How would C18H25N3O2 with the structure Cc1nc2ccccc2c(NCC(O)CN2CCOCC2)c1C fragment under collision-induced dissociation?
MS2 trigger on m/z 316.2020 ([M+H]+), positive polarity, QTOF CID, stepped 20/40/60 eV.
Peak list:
70.0654 4 <C4H8N+>
100.0760 58 <C5H10NO+>
143.1182 3 <C7H15N2O+>
144.1026 34 <C7H14NO2+>
158.0962 7 <C11H12N+>
172.1005 4 <C11H12N2+>
173.1074 4 <C11H13N2+>
184.1001 2 <C12H12N2+>
185.1079 12 <C12H13N2+>
215.1183 2 <C13H15N2O+>
229.1339 7 <C14H17N2O+>
316.2023 100 <C18H26N3O2+>
CCS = 180.7
